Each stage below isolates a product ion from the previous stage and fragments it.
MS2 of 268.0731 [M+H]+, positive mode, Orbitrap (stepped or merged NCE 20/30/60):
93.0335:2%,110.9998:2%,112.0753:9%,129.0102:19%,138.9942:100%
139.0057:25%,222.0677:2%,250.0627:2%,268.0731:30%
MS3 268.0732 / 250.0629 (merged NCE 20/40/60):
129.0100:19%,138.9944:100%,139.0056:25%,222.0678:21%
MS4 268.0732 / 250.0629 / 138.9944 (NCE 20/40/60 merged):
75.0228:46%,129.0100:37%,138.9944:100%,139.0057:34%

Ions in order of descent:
C13H15ClNO3+, minus H2O gives C13H13ClNO2+, minus C6H9NO gives C7H4ClO+
1. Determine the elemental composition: C13H14ClNO3
2. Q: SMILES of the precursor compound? O=C(O)C1CCN(C(=O)c2ccc(Cl)cc2)CC1
